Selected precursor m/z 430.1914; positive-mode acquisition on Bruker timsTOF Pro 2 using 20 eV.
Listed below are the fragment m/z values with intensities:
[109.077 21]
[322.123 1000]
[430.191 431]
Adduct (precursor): [M+H]+
Mass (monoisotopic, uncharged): 429.1835
Elemental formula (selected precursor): C21H28N5O3S+
Assign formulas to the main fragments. 322.123 C15H20N3O3S+
m/z 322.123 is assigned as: C15H20N3O3S+
Single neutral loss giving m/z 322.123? C6H8N2
Anyone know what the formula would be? C21H27N5O3S
Functional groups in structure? amide, sulfonamide, benzene ring, pyridine, imidazole
Structure, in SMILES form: CCN(CC)S(=O)(=O)c1ccc2c(c1)nc(CCC(=O)Nc1cc(C)ccn1)n2C
